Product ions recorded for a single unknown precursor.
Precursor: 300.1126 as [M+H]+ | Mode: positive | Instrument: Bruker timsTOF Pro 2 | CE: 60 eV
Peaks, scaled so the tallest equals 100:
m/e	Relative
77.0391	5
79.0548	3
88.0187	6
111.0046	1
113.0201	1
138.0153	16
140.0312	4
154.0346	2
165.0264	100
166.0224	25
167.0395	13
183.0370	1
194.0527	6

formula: C14H13F4N3
smiles: n1cc(NCC2CCCC2(F)F)nc2cc(F)c(F)cc12
